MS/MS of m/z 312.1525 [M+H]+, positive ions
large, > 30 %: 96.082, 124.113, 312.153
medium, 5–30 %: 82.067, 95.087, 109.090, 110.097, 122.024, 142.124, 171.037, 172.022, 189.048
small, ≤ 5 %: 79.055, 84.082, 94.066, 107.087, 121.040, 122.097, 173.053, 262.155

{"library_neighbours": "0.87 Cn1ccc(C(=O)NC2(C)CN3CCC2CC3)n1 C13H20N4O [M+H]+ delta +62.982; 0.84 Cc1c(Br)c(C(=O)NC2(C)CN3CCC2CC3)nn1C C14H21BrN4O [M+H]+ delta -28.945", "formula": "C15H19F2N3O2", "fragments": "172.022 C7H4F2NO2+; 171.037 C7H5F2N2O+; 124.113 C8H14N+; 122.024 C6H4NO2+; 109.090 C7H11N+; 96.082 C6H10N+; 95.087 C7H11+; 82.067 C5H8N+", "diagnostic_ions": "84.082 = tetrahydropyridinium (piperidine type)", "name": "6-(difluoromethoxy)-N-{3-methyl-1-azabicyclo[2.2.2]octan-3-yl}pyridine-3-carboxamide", "smiles": "CC1(NC(=O)c2ccc(OC(F)F)nc2)CN2CCC1CC2", "instrument": "Bruker timsTOF Pro 2", "collision_energy": "40 eV", "ccs": "179.1"}
